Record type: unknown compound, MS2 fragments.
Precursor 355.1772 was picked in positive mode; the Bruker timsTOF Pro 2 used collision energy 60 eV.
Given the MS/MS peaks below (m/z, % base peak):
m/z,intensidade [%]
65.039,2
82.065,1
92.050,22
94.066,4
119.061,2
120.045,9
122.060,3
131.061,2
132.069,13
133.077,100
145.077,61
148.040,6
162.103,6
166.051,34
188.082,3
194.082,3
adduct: [M+H]+
formula: C19H22N4O3
groups: ester; amide; benzene ring; imidazole
smiles: CCOC(=O)c1c(C)[nH]c(C(=O)NCCc2nc3ccccc3[nH]2)c1C
name: ethyl 5-{[2-(1H-1,3-benzodiazol-2-yl)ethyl]carbamoyl}-2,4-dimethyl-1H-pyrrole-3-carboxylate
